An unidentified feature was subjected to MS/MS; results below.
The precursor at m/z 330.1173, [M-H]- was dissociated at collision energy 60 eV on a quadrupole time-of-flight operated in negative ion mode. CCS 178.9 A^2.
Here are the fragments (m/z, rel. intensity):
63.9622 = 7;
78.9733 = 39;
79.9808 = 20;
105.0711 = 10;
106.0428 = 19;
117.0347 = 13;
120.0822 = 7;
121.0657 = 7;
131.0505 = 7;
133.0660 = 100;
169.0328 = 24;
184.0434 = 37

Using [M-H]-, the arithmetic 330.1173 + 1.0073 gives 331.1246 Da for M.
55 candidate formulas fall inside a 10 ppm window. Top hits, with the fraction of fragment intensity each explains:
C18H21NO3S +1.1 ppm, 100%
C15H22FNO4S -2.4 ppm, 100%
C12H22N5O2PS +4.2 ppm, 100%
C11H18FN7O2S +5.8 ppm, 100%
Parsimony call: C18H21NO3S (+1.1 ppm, RDBE 9) beats C15H22FNO4S, which covers the fragments equally but needs more heteroatom kinds.
Annotated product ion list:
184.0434 C8H10NO2S-, loss of C10H10O
169.0328 C8H9O2S-, loss of C10H11NO
133.0660 C9H9O-, loss of C9H11NO2S
117.0347 C8H5O-, loss of C10H15NO2S
106.0428 C7H6O-, loss of C11H14NO2S
79.9808 H2NO2S-, loss of C18H18O
78.9733 HNO2S-, loss of C18H19O
We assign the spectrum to N-[(3,4-dihydro-2H-1-benzopyran-4-yl)methyl]-2-ethylbenzene-1-sulfonamide, formula C18H21NO3S, SMILES CCc1ccccc1S(=O)(=O)NCC1CCOc2ccccc21.
